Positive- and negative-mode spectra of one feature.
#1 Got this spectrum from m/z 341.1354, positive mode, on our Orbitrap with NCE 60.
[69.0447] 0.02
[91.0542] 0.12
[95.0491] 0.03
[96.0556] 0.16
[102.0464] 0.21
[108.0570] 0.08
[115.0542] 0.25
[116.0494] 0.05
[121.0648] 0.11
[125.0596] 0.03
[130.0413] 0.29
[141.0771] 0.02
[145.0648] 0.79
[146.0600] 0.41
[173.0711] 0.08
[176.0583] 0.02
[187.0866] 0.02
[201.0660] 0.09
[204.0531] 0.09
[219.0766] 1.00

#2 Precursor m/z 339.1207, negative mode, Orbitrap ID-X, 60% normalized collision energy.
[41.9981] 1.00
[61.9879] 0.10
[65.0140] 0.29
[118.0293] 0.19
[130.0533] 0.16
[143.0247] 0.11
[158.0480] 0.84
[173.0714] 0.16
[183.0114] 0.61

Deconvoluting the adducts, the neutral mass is 340.1281 from 341.1354 as [M+H]+, 340.1280 from 339.1207 as [M-H]-.
- Write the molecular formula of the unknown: C16H16N6O3
- Which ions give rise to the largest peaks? from the [M+H]+ precursor, 201.0660 C11H9N2O2+, 173.0711 C10H9N2O+, 108.0570 C7H8O+, 96.0556 C4H6N3+, 91.0542 C7H7+
- Structure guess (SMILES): COc1cccc(-c2cc(C(=O)Nc3cnn(CC(N)=O)c3)[nH]n2)c1
